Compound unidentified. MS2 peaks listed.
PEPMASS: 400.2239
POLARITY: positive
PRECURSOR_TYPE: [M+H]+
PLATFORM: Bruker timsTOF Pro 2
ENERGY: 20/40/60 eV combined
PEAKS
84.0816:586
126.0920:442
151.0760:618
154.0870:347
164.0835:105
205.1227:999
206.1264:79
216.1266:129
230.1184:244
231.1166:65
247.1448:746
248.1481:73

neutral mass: 399.2158
precursor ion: C22H30N3O4+
fragments: 247.1448 C14H19N2O2+; 216.1266 C13H16N2O+; 205.1227 C13H17O2+; 164.0835 C8H10N3O+; 151.0760 C9H11O2+; 126.0920 C7H12NO+; 84.0816 C5H10N+
diagnostic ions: 84.0816 = tetrahydropyridinium (piperidine type)
formula: C22H29N3O4
rdbe: 10
groups: amide, methoxy, benzene ring, piperidine
smiles: COc1ccc(C2(c3noc(C4CCCCN4C(C)=O)n3)CCCC2)cc1OC
